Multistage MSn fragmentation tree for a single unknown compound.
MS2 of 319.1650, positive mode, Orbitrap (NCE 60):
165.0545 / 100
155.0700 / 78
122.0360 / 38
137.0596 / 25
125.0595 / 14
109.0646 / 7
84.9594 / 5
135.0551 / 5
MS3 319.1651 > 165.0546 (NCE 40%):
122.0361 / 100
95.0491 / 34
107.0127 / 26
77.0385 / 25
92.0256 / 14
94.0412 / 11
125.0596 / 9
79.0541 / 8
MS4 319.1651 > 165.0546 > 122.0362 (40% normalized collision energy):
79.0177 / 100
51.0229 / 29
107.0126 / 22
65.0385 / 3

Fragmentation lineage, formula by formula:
C17H23N2O4+ -(C8H14N2O)-> C9H9O3+ -(C2H3O)-> C7H6O2+
- What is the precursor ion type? [M+H]+
- Provide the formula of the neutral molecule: C17H22N2O4
- Report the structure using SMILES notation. COc1cc(OC)cc(C(=O)NCC(c2ccco2)N(C)C)c1
